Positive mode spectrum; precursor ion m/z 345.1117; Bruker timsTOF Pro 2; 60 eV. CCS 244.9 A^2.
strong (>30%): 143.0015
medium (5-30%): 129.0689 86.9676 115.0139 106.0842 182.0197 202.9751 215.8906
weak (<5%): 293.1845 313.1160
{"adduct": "[M+H]+", "neutral_mass": "344.1040", "candidate_formulas": "C14H17F5O4 (-0.8 ppm), C17H17ClN4O2 (+1.2 ppm), C22H16O4 (-1.3 ppm), C14H21Cl2F3N2 (+3.0 ppm), C10H20N2O11 (-6.6 ppm); 91 CHNOPSFCl formulas within 10 ppm", "formula": "C17H17ClN4O2", "fragments": "129.0689 C10H9+", "smiles": "Cn1cc(Cl)c(C(=O)NC2(c3cccc(C#N)c3)CCOCC2)n1"}
